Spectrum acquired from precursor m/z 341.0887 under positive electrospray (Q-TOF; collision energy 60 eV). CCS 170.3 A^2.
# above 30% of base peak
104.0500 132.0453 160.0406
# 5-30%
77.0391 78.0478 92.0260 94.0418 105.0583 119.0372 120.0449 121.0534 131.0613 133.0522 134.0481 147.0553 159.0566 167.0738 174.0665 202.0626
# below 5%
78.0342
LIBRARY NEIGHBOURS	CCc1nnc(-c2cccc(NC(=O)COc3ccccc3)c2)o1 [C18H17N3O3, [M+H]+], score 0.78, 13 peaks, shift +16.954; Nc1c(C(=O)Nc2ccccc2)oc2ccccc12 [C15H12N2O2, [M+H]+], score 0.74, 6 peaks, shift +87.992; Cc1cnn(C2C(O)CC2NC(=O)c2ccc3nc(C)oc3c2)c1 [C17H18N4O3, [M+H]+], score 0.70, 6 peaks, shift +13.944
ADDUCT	[M+H]+
FORMULA	C16H12N4O5
FRAGMENTS	202.0626 C10H8N3O2+, 174.0665 C9H8N3O+, 132.0453 C8H6NO+, 120.0449 C7H6NO+, 105.0583 C7H7N+, 104.0500 C7H6N+, 78.0478 C6H6+, 77.0391 C6H5+
SMILES	O=C(COc1cccc([N+](=O)[O-])c1)Nc1cccc(-c2nnco2)c1
NAME	2-(3-nitrophenoxy)-N-[3-(1,3,4-oxadiazol-2-yl)phenyl]acetamide
